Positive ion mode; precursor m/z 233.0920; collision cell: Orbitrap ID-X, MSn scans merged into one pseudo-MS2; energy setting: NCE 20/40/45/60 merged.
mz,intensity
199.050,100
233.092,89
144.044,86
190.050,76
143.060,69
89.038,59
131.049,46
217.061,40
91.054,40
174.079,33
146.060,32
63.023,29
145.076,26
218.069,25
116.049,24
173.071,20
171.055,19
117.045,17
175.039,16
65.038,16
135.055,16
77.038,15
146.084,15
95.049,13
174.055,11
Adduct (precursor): [M+H]+. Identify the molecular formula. C12H12N2O3. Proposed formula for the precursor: C12H13N2O3+. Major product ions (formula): 199.050 C11H7N2O2+; 143.060 C9H7N2+; 89.038 C7H5+. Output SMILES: COc1ccc(C(=O)O)cc1-c1ccnn1C.
